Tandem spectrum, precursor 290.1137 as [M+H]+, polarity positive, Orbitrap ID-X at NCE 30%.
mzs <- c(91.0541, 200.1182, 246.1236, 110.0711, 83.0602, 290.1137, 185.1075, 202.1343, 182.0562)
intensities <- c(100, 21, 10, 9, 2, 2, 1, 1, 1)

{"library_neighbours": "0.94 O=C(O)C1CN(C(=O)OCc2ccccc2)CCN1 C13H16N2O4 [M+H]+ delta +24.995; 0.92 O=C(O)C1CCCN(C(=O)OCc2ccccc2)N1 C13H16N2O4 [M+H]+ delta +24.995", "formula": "C14H15N3O4", "precursor_ion": "C14H16N3O4+", "fragments": "246.1236 C13H16N3O2+; 200.1182 C12H14N3+; 110.0711 C5H8N3+; 91.0541 C7H7+", "groups": "carboxylic acid, carbamate, benzene ring, imidazole", "name": "Z-His-OH", "smiles": "O=C(NC(Cc1cnc[nH]1)C(=O)O)OCc1ccccc1"}
